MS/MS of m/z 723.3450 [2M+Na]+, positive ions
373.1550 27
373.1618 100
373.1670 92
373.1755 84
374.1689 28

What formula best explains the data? C17H26N4O2S
Proposed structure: COCc1nc(C(=O)Nc2cc(C(C)(C)C)nn2C(C)(C)C)cs1
Instrument: Bruker timsTOF Pro 2
CE: 20 eV
Collision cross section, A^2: 281.1
